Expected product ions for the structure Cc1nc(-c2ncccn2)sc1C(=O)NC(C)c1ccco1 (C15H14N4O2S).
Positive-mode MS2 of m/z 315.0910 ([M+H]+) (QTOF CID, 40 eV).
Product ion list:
{70.9951, 52} {73.0107, 57} {95.0496, 108} [C6H7O+] {106.0399, 65} {134.0719, 54} {137.0171, 48} [C6H5N2S+] {176.0288, 169} [C8H6N3S+] {178.0442, 999} [C8H8N3S+] {180.0405, 47} {204.0233, 342} [C9H6N3OS+] {221.0500, 861} [C9H9N4OS+] {223.0466, 52}
